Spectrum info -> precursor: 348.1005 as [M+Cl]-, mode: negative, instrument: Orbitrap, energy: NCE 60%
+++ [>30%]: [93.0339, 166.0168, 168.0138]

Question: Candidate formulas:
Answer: C18H19NO4 (-1.0 ppm), C13H20ClN5O2 (+1.7 ppm), C10H21ClFN5O3 (-1.9 ppm), C13H28ClNOS2 (+3.2 ppm); 21 CHNOPSFCl formulas within 5 ppm
Question: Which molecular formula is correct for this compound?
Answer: C18H19NO4
Question: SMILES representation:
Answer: CCOC(=O)c1cccc(NC(=O)CCOc2ccccc2)c1
